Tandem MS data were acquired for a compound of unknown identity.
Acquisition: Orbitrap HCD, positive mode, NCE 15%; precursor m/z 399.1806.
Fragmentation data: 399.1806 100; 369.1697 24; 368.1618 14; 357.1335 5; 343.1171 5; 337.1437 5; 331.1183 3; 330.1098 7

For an [M+H-H2O]+ ion, the uncharged species has mass 399.1806 + 17.0033 = 416.1839 Da.
Note: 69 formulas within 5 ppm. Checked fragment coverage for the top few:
C16H28N6O5S -0.7 ppm, 92%
C23H28O7 +0.9 ppm, 100%
C11H29ClN10O3S +1.3 ppm, 100%
C15H32N2O9S +2.5 ppm, 100%
Equal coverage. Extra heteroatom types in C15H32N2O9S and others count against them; C23H28O7 stands (+0.9 ppm, RDBE 10).
Product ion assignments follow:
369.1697 C22H25O5+, loss of formaldehyde (CH2O)
368.1618 C22H24O5+, loss of CH3O
357.1335 C20H21O6+, loss of C3H6
343.1171 C19H19O6+, loss of C4H8
337.1437 C21H21O4+, loss of C2H6O2
330.1098 C18H18O6+, loss of C5H9
Proposed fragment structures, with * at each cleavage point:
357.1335 *c1cc(OC)c(OC)c(OC)c1-c1c(CC(*)C)cc2c(c1OC)OCO2
343.1171 *Cc1cc(OC)c(OC)c(OC)c1-c1c(C*)cc2c(c1OC)OCO2
Natural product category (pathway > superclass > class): Shikimates and Phenylpropanoids > Lignans
Organism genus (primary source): Schisandra
The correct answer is Besigomsin, C23H28O7, SMILES O(C)c1c(OC)cc2c(c1OC)-c1c(cc3c(c1OC)OCO3)CC(C)C(C)(O)C2.
